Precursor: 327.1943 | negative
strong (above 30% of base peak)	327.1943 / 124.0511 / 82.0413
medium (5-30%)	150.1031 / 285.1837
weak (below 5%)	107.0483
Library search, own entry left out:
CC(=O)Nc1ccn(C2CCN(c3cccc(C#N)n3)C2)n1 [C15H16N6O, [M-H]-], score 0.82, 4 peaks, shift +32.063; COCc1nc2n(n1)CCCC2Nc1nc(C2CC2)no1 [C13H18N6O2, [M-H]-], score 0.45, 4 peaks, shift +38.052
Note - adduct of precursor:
[M-H]-
Q: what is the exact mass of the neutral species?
328.2012
Formulas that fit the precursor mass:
C19H27F3O (+0.5 ppm), C17H24N6O (+1.3 ppm), C14H25FN6O2 (-2.2 ppm), C11H26F2N6O3 (-5.7 ppm), C14H28N6OS (-9.0 ppm); 25 CHNOPSFCl formulas within 10 ppm
Determine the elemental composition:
C17H24N6O
What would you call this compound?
N-{1-[1-(6-butylpyrimidin-4-yl)pyrrolidin-3-yl]-1H-pyrazol-3-yl}acetamide
Molecular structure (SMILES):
CCCCc1cc(N2CCC(n3ccc(NC(C)=O)n3)C2)ncn1
Instrument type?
Bruker timsTOF Pro 2
Energy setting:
stepped 20/40/60 eV
CCS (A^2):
191.5
